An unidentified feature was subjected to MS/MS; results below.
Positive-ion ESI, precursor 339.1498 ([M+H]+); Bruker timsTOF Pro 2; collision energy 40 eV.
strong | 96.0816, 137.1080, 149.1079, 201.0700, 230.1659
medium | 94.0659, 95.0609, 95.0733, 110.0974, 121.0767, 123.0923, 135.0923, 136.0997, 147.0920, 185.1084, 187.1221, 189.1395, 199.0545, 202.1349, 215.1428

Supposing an [M+H]+ ion, M works out to 339.1498 - 1.0073 = 338.1425 Da.
Elemental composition C15H22N4O3S (+3.7 ppm, RDBE 7), picked from 51 formulas within 10 ppm.
With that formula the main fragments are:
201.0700 C8H13N2O2S+, loss of C7H10N2O
137.1080 C8H13N2+, loss of C7H10N2O3S
135.0923 C8H11N2+, loss of C7H12N2O3S
123.0923 C7H11N2+, loss of C8H12N2O3S
96.0816 C6H10N+, loss of C9H13N3O3S
Fragmentation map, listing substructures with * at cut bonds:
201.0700 *S(=O)(=O)c1c2c(nn1C)CCCC2
137.1080 *c1c2c(nn1C)CCCC2
135.0923 *c1c2c(nn1C)CCCC2
123.0923 *c1c2c(nn1*)CCCC2
All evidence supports C15H22N4O3S with the connectivity S(=O)(=O)(c1c2c(nn1C)CCCC2)N1CCCC2CC21C(N)=O.
